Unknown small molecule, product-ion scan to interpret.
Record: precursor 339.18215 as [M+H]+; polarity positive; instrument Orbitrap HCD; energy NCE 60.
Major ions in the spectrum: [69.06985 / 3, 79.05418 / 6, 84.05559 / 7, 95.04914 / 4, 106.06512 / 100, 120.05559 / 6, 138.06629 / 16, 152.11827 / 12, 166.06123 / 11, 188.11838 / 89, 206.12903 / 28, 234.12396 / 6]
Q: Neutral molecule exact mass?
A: 338.1743
Q: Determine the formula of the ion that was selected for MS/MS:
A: C19H23N4O2+
Q: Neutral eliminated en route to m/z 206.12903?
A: C8H7NO
Q: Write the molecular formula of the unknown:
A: C19H22N4O2
Q: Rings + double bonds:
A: 11
Q: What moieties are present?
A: amide, lactam, benzene ring, pyrazole
Q: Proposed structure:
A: c1cccc(N2CC(C(=O)Nc3cc(C4CCCC4)[nH]n3)CC2=O)c1
